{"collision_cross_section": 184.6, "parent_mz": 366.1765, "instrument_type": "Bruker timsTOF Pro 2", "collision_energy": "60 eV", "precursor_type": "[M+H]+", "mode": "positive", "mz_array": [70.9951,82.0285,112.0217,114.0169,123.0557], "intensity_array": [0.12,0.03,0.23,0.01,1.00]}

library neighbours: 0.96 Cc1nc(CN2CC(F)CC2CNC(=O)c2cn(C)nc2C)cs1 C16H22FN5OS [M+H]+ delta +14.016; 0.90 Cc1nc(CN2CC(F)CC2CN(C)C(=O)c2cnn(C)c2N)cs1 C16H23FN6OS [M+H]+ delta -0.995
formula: C17H24FN5OS
fragments: 123.0557 C6H7N2O+, 112.0217 C5H6NS+
smiles: Cc1nc(CN2CC(F)CC2CN(C)C(=O)c2cn(C)nc2C)cs1
